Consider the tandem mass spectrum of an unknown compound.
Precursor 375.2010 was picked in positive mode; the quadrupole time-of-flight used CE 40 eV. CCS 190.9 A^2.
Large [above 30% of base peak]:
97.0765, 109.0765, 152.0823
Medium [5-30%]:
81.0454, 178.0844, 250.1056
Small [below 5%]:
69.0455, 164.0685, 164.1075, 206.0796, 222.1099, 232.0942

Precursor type [M+H]+; M(neutral) = 375.2010 - 1.0073 = 374.1937 Da.
Exam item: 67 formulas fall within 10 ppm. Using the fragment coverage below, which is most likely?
C17H25F3N4O2 +2.0 ppm, 100%
C15H22N10O2 +2.7 ppm, 100%
C15H30N6OS2 +3.9 ppm, 100%
C19H26N4O4 -4.5 ppm, 100%
C20H24F2N4O +5.1 ppm, 100%
Fragment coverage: C17H25F3N4O2 equals C15H22N10O2. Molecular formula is C17H25F3N4O2 (+2.0 ppm, RDBE 6).
Explaining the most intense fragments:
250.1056 C11H15F3NO2+, loss of C6H11N3
178.0844 C8H11F3N+, loss of C9H15N3O2
164.0685 C7H9F3N+, loss of C10H17N3O2
152.0823 C7H10N3O+, loss of C10H16F3NO
109.0765 C6H9N2+, loss of C11H17F3N2O2
97.0765 C5H9N2+, loss of C12H17F3N2O2
69.0455 C3H5N2+, loss of C14H21F3N2O2
Substructure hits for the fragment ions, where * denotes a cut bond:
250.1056 *C(=O)N1CCC(C(F)(F)F)C2(CCOCC2)C1
152.0823 *C(=O)NCc1cnn(CC)c1
109.0765 *Cc1cnn(CC)c1
97.0765 *c1cnn(CC)c1
Conclusion: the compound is CCn1cc(CNC(=O)N2CCC(C(F)(F)F)C3(CCOCC3)C2)cn1, formula C17H25F3N4O2.
